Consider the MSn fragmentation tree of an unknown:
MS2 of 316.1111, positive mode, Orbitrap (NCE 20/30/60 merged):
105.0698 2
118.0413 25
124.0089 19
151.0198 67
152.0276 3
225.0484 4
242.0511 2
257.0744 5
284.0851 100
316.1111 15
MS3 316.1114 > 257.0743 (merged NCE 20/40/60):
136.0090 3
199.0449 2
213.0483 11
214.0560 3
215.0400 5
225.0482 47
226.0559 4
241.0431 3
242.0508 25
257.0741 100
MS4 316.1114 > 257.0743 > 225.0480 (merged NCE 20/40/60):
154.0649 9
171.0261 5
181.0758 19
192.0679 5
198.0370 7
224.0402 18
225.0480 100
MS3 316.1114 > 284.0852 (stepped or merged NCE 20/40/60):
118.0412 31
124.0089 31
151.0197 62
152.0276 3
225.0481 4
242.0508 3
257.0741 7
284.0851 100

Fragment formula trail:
C16H18N3O2S+ -(C2H5NO)-> C14H13N2OS+ -(CH4O)-> C13H9N2S+
C16H18N3O2S+ -(CH4O)-> C15H14N3OS+
Determine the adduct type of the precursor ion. [M+H]+. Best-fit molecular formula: C16H17N3O2S. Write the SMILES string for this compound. COc1ccccc1C(CNc1ncnc2ccsc12)OC.
